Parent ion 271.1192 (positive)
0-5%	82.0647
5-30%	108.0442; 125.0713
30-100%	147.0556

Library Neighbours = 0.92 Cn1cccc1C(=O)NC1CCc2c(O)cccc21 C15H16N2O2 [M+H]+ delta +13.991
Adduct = [M+H]+
Candidate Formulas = C14H14N4O2 (+0.9 ppm), C8H20Cl2N6 (-2.7 ppm), C9H14F4N4O (+5.7 ppm), C8H16F2N4O4 (-7.5 ppm); 23 CHNOPSFCl formulas within 10 ppm
Formula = C14H14N4O2
Name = 1-methyl-N-[(2-oxo-2,3-dihydro-1H-1,3-benzodiazol-5-yl)methyl]-1H-pyrrole-3-carboxamide
Smiles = Cn1ccc(C(=O)NCc2ccc3[nH]c(=O)[nH]c3c2)c1
Instrument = Bruker timsTOF Pro 2
Collision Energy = 20 eV
Ccs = 166.9
